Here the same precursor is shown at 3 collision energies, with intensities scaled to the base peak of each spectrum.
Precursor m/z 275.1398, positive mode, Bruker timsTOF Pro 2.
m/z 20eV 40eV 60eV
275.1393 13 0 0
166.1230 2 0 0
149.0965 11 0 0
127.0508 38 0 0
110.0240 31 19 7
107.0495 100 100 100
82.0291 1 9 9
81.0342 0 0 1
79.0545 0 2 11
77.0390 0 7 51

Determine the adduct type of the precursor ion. [M+H]+. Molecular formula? C15H18N2O3. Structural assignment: CC(CCc1ccc(O)cc1)NC(=O)Cc1ccon1.
